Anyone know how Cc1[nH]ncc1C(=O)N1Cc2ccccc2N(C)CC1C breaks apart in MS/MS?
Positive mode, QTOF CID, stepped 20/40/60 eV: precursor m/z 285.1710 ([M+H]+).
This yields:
small peaks (<5%): [121.088 [C8H11N+] / 82.028 [C4H4NO+] / 118.066 [C8H8N+] / 91.054 [C7H7+] / 176.131 [C11H16N2+] / 106.066 [C7H8N+]]
mid-size peaks (5-30%): [285.172 [C16H21N4O+] / 145.089 [C10H11N+] / 134.097 [C9H12N+] / 144.081 [C10H10N+] / 148.112 [C10H14N+] / 120.081 [C8H10N+]]
big peaks (>30%): [109.040 [C5H5N2O+] / 166.098 [C8H12N3O+] / 160.112 [C11H14N+] / 177.139 [C11H17N2+]]
